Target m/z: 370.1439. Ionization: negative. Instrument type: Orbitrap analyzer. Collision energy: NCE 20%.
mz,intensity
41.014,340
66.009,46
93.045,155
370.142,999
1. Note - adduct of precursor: [M-H]-
2. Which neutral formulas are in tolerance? C19H22ClN5O (-0.3 ppm), C10H23F5N5O2P (+0.6 ppm), C14H19F2N7O3 (-1.5 ppm), C15H28F2NO3PS (+4.4 ppm), C20H17N7O (+4.6 ppm); 38 CHNOPSFCl formulas within 5 ppm
3. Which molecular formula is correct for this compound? C19H22ClN5O
4. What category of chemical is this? Benzenoids / Phenol ethers
5. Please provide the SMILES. c1cc(NC(=NCCCCCCOc2ccc(Cl)cc2)NC#N)ccn1
